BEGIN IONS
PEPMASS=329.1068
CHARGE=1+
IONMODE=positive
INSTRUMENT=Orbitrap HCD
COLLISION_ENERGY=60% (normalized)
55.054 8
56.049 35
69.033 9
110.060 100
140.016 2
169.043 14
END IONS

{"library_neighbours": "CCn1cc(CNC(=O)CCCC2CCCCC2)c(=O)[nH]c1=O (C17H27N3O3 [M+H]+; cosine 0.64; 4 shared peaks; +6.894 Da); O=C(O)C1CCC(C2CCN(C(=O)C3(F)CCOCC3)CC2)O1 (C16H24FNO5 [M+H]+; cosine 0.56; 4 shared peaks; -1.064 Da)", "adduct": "[M+H]+", "formula": "C16H16N4O2S", "precursor_ion": "C16H17N4O2S+", "smiles": "Cc1ccc(-c2noc(CSc3nc(=O)c(C)c(C)[nH]3)n2)cc1"}
